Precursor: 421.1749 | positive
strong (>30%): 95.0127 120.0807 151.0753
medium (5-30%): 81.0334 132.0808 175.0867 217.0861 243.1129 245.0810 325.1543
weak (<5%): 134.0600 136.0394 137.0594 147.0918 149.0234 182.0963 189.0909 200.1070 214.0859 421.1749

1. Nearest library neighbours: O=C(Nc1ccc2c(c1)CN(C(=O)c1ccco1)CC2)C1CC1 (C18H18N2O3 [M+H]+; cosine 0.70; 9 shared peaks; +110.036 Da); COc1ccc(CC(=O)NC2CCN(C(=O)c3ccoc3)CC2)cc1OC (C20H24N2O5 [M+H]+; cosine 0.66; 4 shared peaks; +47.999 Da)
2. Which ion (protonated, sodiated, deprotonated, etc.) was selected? [M+H]+
3. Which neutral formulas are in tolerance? C16H28N4O7S (-0.6 ppm), C21H28ClF3O3 (-0.7 ppm), C24H24N2O5 (-2.1 ppm), C23H30FO2PS (-2.8 ppm), C16H31ClF2N2O4S (+3.6 ppm); 85 CHNOPSFCl formulas within 5 ppm
4. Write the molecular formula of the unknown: C24H24N2O5
5. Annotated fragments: 151.0753 C9H11O2+, 120.0807 C8H10N+, 95.0127 C5H3O2+
6. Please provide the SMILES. COc1ccc(CC(=O)Nc2ccc3c(c2)CN(C(=O)c2ccco2)CC3)cc1OC
7. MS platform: Orbitrap ID-X
8. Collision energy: NCE 45%
